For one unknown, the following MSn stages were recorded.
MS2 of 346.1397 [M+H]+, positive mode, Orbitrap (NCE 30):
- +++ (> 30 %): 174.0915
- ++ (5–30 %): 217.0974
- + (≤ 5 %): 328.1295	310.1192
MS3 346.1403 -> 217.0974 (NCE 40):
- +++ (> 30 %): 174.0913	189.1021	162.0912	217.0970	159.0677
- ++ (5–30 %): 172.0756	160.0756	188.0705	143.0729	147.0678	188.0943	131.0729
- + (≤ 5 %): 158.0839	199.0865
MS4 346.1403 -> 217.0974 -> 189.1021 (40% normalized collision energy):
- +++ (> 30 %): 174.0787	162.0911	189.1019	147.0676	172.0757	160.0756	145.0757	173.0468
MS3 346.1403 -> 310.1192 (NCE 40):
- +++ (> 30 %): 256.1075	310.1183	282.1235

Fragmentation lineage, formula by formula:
C17H20N3O5+ -(C5H7NO3)-> C12H13N2O2+ -(CO)-> C11H13N2O+
C17H20N3O5+ -(H4O2)-> C17H16N3O3+
What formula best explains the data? C17H19N3O5. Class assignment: Organoheterocyclic compounds / Azolidines. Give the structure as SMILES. COc1ccc2[nH]cc(CCN3C(=O)NC(CCC(=O)O)C3=O)c2c1.
